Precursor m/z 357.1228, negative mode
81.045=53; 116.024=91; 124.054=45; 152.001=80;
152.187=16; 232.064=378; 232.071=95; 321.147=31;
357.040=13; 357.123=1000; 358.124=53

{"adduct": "[M-H]-", "candidate_formulas": "C14H25ClF2N2O2S (+2.1 ppm), C17H19ClN6O (-2.3 ppm), C17H24ClFN2OS (+5.3 ppm), C17H21F3N2OS (-7.2 ppm), C11H20F6N2O4 (-7.4 ppm); 88 CHNOPSFCl formulas within 10 ppm", "formula": "C17H19ClN6O", "neutral_losses": "ClH (hydrogen chloride) to 321.147", "smiles": "Cn1cc(C(=O)NCC2CCN(c3ncc(C#N)cc3Cl)CC2)cn1", "instrument": "Bruker timsTOF Pro 2", "collision_energy": "stepped 20/40/60 eV", "ccs": "193.9"}
